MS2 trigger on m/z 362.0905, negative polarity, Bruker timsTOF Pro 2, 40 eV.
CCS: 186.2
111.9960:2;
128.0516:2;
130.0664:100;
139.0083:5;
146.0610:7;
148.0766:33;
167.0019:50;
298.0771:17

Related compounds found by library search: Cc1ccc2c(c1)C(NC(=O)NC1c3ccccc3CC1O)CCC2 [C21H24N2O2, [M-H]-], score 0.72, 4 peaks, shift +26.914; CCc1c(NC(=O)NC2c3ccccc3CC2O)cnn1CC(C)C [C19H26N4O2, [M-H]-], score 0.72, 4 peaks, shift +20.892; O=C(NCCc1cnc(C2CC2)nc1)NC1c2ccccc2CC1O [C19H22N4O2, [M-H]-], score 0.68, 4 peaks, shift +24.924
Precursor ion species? [M+HCOO]-
Q: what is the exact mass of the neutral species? 317.0931
Formulas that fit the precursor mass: C16H16ClN3O2 (-2.5 ppm), C9H21ClFN5S2 (+3.8 ppm), C11H18F3NO4S (+4.5 ppm), C9H15N7O4S (+5.3 ppm), C9H18F2N3O5P (-9.2 ppm); 51 CHNOPSFCl formulas within 10 ppm
Formula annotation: C16H16ClN3O2
Identify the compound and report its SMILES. c12ccccc1CC(O)C2NC(=O)NCc1ccc(Cl)cn1
Annotated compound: 1-[(5-chloropyridin-2-yl)methyl]-3-[(1R,2S)-2-hydroxy-2,3-dihydro-1H-inden-1-yl]urea
